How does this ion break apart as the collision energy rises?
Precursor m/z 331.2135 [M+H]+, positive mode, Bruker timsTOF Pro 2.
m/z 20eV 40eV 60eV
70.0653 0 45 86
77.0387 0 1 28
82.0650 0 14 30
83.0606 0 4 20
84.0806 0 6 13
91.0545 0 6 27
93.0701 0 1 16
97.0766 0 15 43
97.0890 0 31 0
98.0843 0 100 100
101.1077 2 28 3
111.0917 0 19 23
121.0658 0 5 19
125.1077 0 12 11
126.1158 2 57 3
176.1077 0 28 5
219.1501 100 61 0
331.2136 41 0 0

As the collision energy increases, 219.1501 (C13H19N2O+) gives way to 98.0843 (C5H10N2+) as the dominant ion.
Can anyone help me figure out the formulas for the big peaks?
219.1501 C13H19N2O+, 176.1077 C11H14NO+, 126.1158 C7H14N2+, 125.1077 C7H13N2+, 121.0658 C8H9O+, 111.0917 C6H11N2+, 101.1077 C5H13N2+, 98.0843 C5H10N2+
Molecular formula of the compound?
C18H26N4O2
Structure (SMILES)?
CC(C)c1nnc(CN2CCN(CCOc3ccccc3)CC2)o1
Compound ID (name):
1-(2-phenoxyethyl)-4-{[5-(propan-2-yl)-1,3,4-oxadiazol-2-yl]methyl}piperazine
